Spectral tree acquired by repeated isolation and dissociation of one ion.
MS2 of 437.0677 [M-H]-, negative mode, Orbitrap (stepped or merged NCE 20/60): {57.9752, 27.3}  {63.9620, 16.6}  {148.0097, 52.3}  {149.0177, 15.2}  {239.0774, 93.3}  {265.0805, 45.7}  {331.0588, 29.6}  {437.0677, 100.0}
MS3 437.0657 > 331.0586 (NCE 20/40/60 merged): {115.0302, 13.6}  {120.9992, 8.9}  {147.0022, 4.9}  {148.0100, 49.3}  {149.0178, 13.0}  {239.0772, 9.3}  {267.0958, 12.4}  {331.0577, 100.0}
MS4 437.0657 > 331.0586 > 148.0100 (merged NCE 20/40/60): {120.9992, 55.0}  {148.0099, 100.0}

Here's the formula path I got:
C19H21N2O4S3- -(C3H6O2S)-> C16H15N2O2S2- -(C9H11O2S)-> C7H4N2S-
1. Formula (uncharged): C19H22N2O4S3
2. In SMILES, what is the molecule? CCCS(=O)(=O)c1nc2ccc(NS(=O)(=O)c3cc(C)c(C)cc3C)cc2s1
3. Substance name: 2,4,5-TRIMETHYL-N-[2-(PROPANE-1-SULFONYL)-1,3-BENZOTHIAZOL-6-YL]BENZENE-1-SULFONAMIDE
